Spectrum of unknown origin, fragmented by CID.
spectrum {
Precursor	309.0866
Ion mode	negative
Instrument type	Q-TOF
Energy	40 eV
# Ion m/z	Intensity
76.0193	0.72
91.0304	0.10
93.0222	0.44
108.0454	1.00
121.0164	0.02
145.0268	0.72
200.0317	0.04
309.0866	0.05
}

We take [M-H]-, so the intact neutral weighs 309.0866 + 1.0073 = 310.0939 Da.
58 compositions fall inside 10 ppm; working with C15H13F3N2O2 (+3.1 ppm; RDBE 9).
Here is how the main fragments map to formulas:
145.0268 C7H4F3-, loss of C8H8N2O2
108.0454 C6H6NO-, loss of C9H6F3NO
93.0222 C5H3NO-, loss of C10H9F3NO
91.0304 C5H3N2-, loss of C10H9F3O2
76.0193 C5H2N-, loss of C10H10F3NO2
For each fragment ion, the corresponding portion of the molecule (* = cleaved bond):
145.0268 *c1cccc(C(F)(F)F)c1
108.0454 *c1ccc(OC)nc1
93.0222 *Oc1ccc(*)cn1
76.0193 *c1ccc(*)nc1
The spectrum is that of 6-methoxy-N-{[3-(trifluoromethyl)phenyl]methyl}pyridine-3-carboxamide, C15H13F3N2O2, SMILES COc1ccc(C(=O)NCc2cccc(C(F)(F)F)c2)cn1.
